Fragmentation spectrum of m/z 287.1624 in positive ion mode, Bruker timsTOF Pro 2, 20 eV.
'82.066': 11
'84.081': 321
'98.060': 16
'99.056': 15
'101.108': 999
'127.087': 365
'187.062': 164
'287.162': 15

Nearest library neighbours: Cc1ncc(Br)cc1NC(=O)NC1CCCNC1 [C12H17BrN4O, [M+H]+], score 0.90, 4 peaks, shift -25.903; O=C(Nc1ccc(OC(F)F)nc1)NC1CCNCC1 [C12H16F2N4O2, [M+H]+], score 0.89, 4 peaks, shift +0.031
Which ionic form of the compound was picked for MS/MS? [M+H]+
Give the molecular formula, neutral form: C14H18N6O
Formula, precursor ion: C14H19N6O+
State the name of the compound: (2S,3S)-3-amino-2-methyl-N-(2-phenyl-2H-1,2,3-triazol-4-yl)pyrrolidine-1-carboxamide
Structure, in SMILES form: CC1C(N)CCN1C(=O)Nc1cnn(-c2ccccc2)n1
